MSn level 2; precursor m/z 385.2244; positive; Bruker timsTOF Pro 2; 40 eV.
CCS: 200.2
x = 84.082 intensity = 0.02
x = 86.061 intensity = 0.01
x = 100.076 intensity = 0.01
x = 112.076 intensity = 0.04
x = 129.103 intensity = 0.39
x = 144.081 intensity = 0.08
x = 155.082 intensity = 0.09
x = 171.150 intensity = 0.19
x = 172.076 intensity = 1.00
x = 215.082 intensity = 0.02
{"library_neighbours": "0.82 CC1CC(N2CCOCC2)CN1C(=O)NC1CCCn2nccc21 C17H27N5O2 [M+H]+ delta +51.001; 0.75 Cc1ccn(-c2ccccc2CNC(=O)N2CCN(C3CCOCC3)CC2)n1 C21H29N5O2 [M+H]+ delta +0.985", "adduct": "[M+H]+", "neutral_mass": "384.2161", "formula": "C21H28N4O3", "fragments": "172.076 C11H10NO+; 171.150 C9H19N2O+; 155.082 C7H11N2O2+; 144.081 C10H10N+; 129.103 C6H13N2O+", "smiles": "CC1CC(N2CCOCC2)CN1C(=O)NCc1cc2ccccc2n(C)c1=O", "name": "2-methyl-N-[(1-methyl-2-oxo-1,2-dihydroquinolin-3-yl)methyl]-4-(morpholin-4-yl)pyrrolidine-1-carboxamide"}
